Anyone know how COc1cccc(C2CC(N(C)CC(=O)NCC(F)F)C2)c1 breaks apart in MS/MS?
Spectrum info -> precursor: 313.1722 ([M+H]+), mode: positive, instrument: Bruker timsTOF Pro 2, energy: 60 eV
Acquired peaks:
77.0395, int 32 | 91.0547, int 100 | 103.0546, int 61 | 115.0550, int 26 | 117.0701, int 28 | 121.0653, int 68 | 127.0545, int 26 | 128.0624, int 56 |
129.0695, int 32 | 131.0496, int 96 | 145.0652, int 26 | 146.0731, int 49
CCS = 180.7
